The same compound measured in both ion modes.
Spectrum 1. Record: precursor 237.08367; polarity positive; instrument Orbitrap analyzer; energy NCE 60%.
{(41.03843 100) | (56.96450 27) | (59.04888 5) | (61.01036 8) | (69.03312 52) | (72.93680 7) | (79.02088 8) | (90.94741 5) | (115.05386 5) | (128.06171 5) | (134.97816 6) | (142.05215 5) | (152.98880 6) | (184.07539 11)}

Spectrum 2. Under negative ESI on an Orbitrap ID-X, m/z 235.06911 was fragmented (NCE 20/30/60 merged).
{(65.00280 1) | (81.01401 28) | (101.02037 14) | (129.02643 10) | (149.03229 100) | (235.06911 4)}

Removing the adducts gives 236.0764 from 237.08367 as [M+H]+, 236.0764 from 235.06911 as [M-H]-.
Formula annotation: C9H11F3N2O2. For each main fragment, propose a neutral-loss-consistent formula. from the [M-H]- precursor, 149.03229 C5H4F3N2-; 129.02643 C5H3F2N2-. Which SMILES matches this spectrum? Cc1cc(C(F)(F)F)nn1CC(C)C(=O)O.
